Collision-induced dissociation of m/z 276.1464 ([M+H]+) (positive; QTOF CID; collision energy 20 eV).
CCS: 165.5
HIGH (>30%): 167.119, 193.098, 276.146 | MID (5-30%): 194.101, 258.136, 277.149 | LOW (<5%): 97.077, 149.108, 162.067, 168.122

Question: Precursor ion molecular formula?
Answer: C13H18N5O2+
Question: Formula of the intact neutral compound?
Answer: C13H17N5O2
Question: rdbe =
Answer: 8
Question: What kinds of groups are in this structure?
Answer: amide; imidazole; pyrazole
Question: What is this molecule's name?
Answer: (2R,3R)-2-(1-ethyl-1H-imidazol-2-yl)-N-(1H-pyrazol-4-yl)oxolane-3-carboxamide
Question: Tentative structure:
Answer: CCn1ccnc1C1OCCC1C(=O)Nc1cn[nH]c1
